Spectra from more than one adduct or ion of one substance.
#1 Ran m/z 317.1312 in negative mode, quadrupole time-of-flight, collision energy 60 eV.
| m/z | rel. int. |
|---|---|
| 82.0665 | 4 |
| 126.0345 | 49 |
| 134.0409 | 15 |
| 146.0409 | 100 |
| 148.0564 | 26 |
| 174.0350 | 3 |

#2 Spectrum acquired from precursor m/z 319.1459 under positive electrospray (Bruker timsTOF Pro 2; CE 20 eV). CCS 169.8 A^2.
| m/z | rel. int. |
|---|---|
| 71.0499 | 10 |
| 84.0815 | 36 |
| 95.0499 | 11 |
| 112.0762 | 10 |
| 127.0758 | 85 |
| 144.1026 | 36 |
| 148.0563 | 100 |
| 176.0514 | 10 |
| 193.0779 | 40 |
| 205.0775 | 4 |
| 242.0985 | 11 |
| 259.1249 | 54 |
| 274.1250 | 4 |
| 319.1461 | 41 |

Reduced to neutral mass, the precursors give 318.1385 from 317.1312 as [M-H]-; 318.1386 from 319.1459 as [M+H]+.
1. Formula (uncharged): C17H19FN2O3
2. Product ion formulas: from the [M-H]- precursor, 148.0564 C9H7FN-; 146.0409 C9H5FN-; 134.0409 C8H5FN-; 126.0345 C9H4N-; 82.0665 C5H8N-
3. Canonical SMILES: COC(=O)C(C)(NC(=O)Cc1c[nH]c2cc(F)ccc12)C1CC1
